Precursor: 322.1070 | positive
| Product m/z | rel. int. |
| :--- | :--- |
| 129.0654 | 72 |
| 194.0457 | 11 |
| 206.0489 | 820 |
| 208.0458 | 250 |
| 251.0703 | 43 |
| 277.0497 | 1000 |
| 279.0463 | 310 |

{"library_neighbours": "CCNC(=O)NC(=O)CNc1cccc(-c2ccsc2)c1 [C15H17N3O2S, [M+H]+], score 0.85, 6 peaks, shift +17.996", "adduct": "[M+H]+", "candidate_formulas": "C14H16ClN5O2 (+1.5 ppm), C10H21ClFNO7 (+2.1 ppm), C12H12F5N5 (-4.9 ppm), C8H16F4N5O2P (+6.1 ppm), C7H12F5N7O2 (+7.7 ppm); 63 CHNOPSFCl formulas within 10 ppm", "formula": "C14H16ClN5O2", "groups": "amide; imide; aniline nitrogen; urea; benzene ring; pyrazole; aryl chloride", "smiles": "c1c(Cl)ccc(-n2cccn2)c1NCC(=O)NC(=O)NCC", "instrument": "Bruker timsTOF Pro 2", "collision_energy": "20 eV", "ccs": "170.1"}
